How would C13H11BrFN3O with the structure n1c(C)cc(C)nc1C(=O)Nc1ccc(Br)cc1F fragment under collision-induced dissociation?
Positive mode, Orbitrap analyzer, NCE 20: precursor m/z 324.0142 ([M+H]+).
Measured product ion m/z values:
109.076;28 125.071;63 306.004;23 324.014;100
